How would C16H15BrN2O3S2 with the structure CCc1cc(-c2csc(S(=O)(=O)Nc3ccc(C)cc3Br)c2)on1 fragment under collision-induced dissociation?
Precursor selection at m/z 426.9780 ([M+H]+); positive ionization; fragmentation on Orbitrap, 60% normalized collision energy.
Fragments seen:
30-100%: 106.065 [C7H8N+] 136.021 [C7H6NS+] 179.039 [C9H9NOS+] 184.983 [C6H5N2OS2+]. 5-30%: 183.975 [C7H7BrN+].
